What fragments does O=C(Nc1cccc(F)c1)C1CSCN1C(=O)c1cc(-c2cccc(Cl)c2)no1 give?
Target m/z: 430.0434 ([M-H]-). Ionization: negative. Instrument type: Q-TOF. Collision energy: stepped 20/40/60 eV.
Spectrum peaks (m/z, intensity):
84.976 12
110.026 3
110.042 9 C6H5FN-
156.013 5
196.024 22 C9H7FNOS-
205.042 100
273.008 2 C13H6ClN2O3-
384.056 11 C19H12ClFN3O3-
430.044 17 C20H14ClFN3O3S-
